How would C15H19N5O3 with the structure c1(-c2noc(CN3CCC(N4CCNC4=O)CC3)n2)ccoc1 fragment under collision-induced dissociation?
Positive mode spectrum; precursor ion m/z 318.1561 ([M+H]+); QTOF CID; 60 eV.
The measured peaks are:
153.103  0.02 / 139.087  1.00 / 125.072  0.15 / 121.040  0.09 / 111.056  0.02 / 98.097  0.05 / 96.081  0.25 / 94.066  0.04 / 94.029  0.02 / 85.040  0.23 / 82.066  0.02 / 81.058  0.04 / 80.050  0.04 / 79.055  0.02
CCS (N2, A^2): 176.0
